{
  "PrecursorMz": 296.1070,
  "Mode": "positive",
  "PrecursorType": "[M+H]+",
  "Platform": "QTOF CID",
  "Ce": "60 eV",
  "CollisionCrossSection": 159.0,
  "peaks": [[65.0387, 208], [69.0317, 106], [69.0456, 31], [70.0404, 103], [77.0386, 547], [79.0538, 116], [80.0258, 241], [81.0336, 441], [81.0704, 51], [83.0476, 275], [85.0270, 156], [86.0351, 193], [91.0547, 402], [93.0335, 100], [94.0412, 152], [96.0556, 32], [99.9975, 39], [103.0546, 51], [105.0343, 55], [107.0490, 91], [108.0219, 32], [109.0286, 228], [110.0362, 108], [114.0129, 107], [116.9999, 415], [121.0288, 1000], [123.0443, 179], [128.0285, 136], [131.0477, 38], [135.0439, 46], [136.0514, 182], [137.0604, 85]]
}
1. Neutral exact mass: 295.0991
2. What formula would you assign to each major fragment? 121.0288 C7H5O2+, 81.0336 C5H5O+, 77.0386 C6H5+
3. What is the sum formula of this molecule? C13H17N3O3S
4. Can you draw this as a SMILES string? O=S(C)c1nncn1CCOc1ccccc1OCC
